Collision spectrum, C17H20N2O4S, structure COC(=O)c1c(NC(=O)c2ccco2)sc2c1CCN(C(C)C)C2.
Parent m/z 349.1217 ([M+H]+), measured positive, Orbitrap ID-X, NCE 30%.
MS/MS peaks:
72.080 : 100 C4H10N+; 95.012 : 4 C5H3O2+; 246.022 : 5 C12H8NO3S+; 260.038 : 3 C13H10NO3S+; 278.048 : 35 C13H12NO4S+
